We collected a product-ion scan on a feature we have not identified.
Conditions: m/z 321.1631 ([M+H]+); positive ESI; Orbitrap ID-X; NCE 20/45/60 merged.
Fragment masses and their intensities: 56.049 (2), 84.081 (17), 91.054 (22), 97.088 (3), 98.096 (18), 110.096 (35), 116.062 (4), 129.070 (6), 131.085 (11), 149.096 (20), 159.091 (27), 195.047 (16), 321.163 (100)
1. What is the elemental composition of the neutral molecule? C17H24N2O2S
2. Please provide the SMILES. O=S(=O)(c1ccc2c(c1)CCCC2)N1CC(N2CCCC2)C1
